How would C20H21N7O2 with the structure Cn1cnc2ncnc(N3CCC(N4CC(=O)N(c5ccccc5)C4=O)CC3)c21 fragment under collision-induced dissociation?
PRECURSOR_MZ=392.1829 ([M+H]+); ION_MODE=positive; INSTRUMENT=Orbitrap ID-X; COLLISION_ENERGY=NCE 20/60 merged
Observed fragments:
+++ (over 30%): 162.0773 [C7H8N5+],392.1826 [C20H22N7O2+]
++ (5 to 30%): 68.0493 [C4H6N+],188.0930 [C9H10N5+],216.1245 [C11H14N5+]
+ (up to 5%): 67.0540 [C5H7+],133.0508 [C6H5N4+],135.0663 [C6H7N4+],150.0773 [C6H8N5+],215.0816 [C12H11N2O2+]
